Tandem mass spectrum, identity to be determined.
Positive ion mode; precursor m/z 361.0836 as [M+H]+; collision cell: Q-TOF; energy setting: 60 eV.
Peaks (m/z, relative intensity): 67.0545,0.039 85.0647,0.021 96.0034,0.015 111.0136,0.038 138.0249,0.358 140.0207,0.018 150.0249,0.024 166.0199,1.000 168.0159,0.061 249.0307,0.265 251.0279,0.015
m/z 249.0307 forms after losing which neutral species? C6H8O2. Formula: C15H15F3N2O3S. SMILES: O=C(Nc1nc2ccc(OCC(F)(F)F)cc2s1)C1CCOCC1. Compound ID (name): N-[6-(2,2,2-trifluoroethoxy)-1,3-benzothiazol-2-yl]oxane-4-carboxamide.
